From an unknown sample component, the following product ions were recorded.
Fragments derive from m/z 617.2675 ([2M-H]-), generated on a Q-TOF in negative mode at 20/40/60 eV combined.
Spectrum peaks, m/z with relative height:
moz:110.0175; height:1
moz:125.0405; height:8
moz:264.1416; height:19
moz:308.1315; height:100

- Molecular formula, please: C16H20FNO4
- Structure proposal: COc1ccc(C(=O)N2CCCCC2CCC(=O)O)cc1F
